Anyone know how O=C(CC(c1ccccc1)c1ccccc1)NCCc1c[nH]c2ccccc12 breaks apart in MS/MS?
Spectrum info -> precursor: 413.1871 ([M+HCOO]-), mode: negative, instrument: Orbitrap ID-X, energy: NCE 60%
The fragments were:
above 30% of base peak: 41.998 [CNO-] 44.998 92.050
